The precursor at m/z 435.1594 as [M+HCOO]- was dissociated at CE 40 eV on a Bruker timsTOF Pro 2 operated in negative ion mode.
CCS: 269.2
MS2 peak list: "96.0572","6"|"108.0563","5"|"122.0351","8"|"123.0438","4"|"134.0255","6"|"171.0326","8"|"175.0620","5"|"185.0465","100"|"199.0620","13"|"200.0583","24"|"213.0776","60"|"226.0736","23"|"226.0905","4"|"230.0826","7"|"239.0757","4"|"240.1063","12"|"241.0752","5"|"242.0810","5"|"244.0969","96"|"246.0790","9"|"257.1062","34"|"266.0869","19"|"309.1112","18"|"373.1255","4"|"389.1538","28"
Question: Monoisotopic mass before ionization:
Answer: 390.1616
Question: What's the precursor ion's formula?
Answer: C19H21F2N6O4-
Question: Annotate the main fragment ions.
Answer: 389.1538 C18H19F2N6O2-; 266.0869 C11H10F2N5O-; 240.1063 C10H12F2N5-; 226.0736 C11H8N5O-; 213.0776 C11H9N4O-; 200.0583 C9H6N5O-; 199.0620 C10H7N4O-; 185.0465 C9H5N4O-
Question: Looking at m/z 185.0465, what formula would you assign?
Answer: C9H5N4O-
Question: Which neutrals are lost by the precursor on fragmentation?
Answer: CH2O2 (formic acid from the adduct) to 389.1538
Question: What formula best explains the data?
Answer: C18H20F2N6O2
Question: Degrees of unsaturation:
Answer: 11
Question: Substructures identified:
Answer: amide, methoxy, aniline nitrogen, benzene ring, pyrazole
Question: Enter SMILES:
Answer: FC(F)Cn1cc(CNc2[nH]nc(C)c2C(=O)Nc2ccccc2OC)cn1
